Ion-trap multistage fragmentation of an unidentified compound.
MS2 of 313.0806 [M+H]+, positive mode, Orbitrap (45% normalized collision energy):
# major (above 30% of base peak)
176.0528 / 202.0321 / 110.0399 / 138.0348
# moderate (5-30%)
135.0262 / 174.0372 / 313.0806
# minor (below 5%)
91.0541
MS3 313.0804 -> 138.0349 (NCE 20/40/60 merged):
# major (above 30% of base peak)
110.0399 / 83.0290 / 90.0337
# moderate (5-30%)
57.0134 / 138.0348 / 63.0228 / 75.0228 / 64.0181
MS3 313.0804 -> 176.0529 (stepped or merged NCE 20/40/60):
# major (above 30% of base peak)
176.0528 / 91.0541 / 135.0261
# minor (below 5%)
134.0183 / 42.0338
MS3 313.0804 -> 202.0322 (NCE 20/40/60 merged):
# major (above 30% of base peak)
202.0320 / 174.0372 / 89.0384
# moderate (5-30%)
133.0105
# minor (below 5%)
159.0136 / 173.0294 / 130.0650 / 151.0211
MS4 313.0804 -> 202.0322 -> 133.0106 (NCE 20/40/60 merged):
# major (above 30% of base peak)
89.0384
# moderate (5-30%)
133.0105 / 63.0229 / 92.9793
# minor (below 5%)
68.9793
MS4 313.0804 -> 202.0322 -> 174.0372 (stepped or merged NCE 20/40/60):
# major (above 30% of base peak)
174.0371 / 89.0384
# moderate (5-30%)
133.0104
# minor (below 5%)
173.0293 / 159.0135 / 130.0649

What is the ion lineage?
C17H14FN2OS+ -(C10H9NS)-> C7H5FNO+
C17H14FN2OS+ -(C7H4FNO)-> C10H10NS+
C17H14FN2OS+ -(C6H6FN)-> C11H8NOS+ -(CO)-> C10H8NS+
Formula	C17H13FN2OS
Smiles	Cc1nc(-c2ccc(C(=O)Nc3ccccc3F)cc2)cs1
